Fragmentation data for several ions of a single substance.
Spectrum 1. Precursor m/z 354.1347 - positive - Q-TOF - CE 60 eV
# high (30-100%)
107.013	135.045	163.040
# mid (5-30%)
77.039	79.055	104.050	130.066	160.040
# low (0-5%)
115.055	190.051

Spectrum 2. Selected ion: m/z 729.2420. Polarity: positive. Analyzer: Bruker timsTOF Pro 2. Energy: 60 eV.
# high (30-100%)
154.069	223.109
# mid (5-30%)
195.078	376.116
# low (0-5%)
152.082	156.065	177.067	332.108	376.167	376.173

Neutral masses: 353.1274 from 354.1347 as [M+H]+, 353.1264 from 729.2420 as [2M+Na]+.
FORMULA	C20H19NO5
FRAGMENTS	from the [M+H]+ precursor, 163.040 C9H7O3+, 135.045 C8H7O2+, 130.066 C9H8N+, 107.013 C6H3O2+, 79.055 C6H7+
SMILES	COC(=O)c1cccc2c1CCCN2C(=O)c1ccc2c(c1)OCCO2
